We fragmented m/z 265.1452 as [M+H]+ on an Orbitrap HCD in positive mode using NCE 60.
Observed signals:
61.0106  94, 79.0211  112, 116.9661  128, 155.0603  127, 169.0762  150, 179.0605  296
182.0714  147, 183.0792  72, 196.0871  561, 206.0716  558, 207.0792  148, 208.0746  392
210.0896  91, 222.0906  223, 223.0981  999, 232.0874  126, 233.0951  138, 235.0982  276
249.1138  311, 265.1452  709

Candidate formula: C16H16N4. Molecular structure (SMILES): CC1CCc2nc(N)c(C#N)c(-c3cccnc3)c2C1.
